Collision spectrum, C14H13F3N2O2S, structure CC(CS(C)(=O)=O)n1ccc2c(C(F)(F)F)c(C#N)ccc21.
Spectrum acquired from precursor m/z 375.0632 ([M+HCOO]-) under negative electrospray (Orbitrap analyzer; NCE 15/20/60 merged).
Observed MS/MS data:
44.9978 23
169.0204 4 C10H2FN2-
189.0264 6 C10H3F2N2-
209.0326 100 C10H4F3N2-
